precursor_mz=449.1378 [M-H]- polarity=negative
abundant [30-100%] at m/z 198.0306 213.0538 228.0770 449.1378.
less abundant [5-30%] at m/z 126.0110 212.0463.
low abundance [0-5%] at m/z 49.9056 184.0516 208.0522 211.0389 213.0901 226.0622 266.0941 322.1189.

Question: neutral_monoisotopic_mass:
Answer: 450.1459
Question: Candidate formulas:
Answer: C24H23ClN4O3 (-1.8 ppm), C21H26N2O7S (-2.2 ppm), C19H20F2N6O5 (-2.8 ppm), C21H23F5O5 (-3.3 ppm), C21H22F3N4O2P (+4.1 ppm); 137 CHNOPSFCl formulas within 5 ppm
Question: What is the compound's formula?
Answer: C24H23ClN4O3
Question: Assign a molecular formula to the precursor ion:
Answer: C24H22ClN4O3-
Question: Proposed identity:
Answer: N-(3-CHLOROPHENYL)-1-(3-CYANO-6,7-DIMETHOXYQUINOLIN-4-YL)PIPERIDINE-4-CARBOXAMIDE
Question: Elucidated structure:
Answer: COc1cc2ncc(C#N)c(N3CCC(C(=O)Nc4cccc(Cl)c4)CC3)c2cc1OC
Question: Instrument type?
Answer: Orbitrap ID-X
Question: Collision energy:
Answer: stepped or merged NCE 20/45/60
